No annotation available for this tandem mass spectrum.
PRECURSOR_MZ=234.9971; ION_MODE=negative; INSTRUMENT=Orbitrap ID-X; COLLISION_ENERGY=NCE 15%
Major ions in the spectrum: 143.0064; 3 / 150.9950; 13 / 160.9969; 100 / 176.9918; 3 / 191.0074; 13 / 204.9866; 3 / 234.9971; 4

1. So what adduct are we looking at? [M-H]-
2. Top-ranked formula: C9H7ClF2O3
3. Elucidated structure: C(=O)(O)C(F)(F)c1cc(Cl)ccc1OC
4. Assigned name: 2-(5-chloro-2-methoxyphenyl)-2,2-difluoroacetic acid
